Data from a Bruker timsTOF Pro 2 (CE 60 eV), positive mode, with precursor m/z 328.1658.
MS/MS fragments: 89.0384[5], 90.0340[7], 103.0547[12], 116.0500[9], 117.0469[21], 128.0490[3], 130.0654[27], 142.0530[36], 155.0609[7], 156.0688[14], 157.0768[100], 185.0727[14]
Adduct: [M+H]+
Formula: C18H21N3O3
Smiles: n1c(C)c(C)nc2cc(C(=O)N3CCC(C(=O)OC)CC3)ccc12
Name: methyl 1-(2,3-dimethylquinoxaline-6-carbonyl)piperidine-4-carboxylate
